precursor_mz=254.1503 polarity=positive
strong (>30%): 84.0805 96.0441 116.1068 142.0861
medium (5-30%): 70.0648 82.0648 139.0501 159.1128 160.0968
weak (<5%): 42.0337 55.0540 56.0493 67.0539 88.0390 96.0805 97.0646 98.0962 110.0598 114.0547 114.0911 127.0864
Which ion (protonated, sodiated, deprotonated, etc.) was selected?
[M+H]+
Formula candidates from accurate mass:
C12H19N3O3 (+1.5 ppm), C10H21F2N3S (+2.4 ppm), C9H20FN3O4 (-3.0 ppm), C7H20ClN7O (+4.9 ppm)
Which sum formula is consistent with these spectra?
C12H19N3O3
Give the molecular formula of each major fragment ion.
142.0861 C7H12NO2+; 116.1068 C6H14NO+; 96.0441 C5H6NO+; 84.0805 C5H10N+; 70.0648 C4H8N+
Are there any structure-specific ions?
84.0805 = tetrahydropyridinium (piperidine type)
Compound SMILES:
COC1CCCN(C(=O)NCc2ncoc2C)C1
Which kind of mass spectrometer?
Orbitrap ID-X
Energy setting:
NCE 30%
